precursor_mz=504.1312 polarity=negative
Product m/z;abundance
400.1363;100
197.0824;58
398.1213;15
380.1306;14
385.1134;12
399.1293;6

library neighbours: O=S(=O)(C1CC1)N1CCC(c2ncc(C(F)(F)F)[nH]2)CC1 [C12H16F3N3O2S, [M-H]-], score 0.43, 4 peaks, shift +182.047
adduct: [M-H]-
candidate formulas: C26H21F2N5O2S (+0.1 ppm), C18H20ClF4N9O2 (+4.0 ppm), C18H29Cl2N9S2 (+4.0 ppm), C20H23F4N5O4S (-4.4 ppm); 220 CHNOPSFCl formulas within 5 ppm
formula: C26H21F2N5O2S
class: Benzimidazoles / Phenylbenzimidazoles
smiles: Cn1cc(-c2ccc3c(c2)ncn3-c2cc(NS(=O)(=O)C3CC3)cc(-c3ccc(F)cc3F)c2)cn1
instrument: Orbitrap ID-X
collision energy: NCE 60
